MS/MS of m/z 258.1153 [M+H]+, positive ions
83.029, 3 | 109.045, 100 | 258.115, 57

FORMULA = C13H12FN5
FRAGMENTS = 109.045 C7H6F+
RDBE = 10
CLASS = Organoheterocyclic compounds > Imidazopyrimidines > Purines and purine derivatives
SMILES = CNc1ncnc2c1ncn2Cc1ccccc1F
INSTRUMENT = Orbitrap ID-X
COLLISION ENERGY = stepped or merged NCE 20/45/60
